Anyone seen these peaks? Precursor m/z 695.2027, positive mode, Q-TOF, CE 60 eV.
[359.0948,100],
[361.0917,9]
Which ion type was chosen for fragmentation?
[2M+Na]+
What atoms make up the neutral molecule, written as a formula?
C15H17FN4O2S
